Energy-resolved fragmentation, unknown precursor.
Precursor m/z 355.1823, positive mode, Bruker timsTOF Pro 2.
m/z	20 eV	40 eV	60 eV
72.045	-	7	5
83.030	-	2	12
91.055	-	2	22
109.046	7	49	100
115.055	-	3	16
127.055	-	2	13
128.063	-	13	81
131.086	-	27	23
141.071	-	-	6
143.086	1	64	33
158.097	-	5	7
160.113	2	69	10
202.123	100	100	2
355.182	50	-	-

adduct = [M+H]+
fragments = 109.046 C7H6F+
formula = C21H23FN2O2
smiles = CC(=O)N1CCC(C(=O)NCc2ccc(F)cc2)(c2ccccc2)CC1
